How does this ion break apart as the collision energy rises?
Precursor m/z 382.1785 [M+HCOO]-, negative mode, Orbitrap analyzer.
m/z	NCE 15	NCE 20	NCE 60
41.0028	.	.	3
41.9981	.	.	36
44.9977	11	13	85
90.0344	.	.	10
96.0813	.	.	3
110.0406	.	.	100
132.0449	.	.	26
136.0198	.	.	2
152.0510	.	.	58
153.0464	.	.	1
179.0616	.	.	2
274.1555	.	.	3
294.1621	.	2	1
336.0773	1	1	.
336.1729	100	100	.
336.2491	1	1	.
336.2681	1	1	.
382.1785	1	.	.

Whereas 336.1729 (C17H23FN3O3-) is the most intense fragment under gentle conditions, 110.0406 (C6H5FN-) prevails under harsh ones.
Question: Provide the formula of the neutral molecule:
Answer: C17H24FN3O3
Question: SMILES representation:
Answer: CCC(CO)N1CCN(C(=O)c2cc(NC(C)=O)ccc2F)CC1
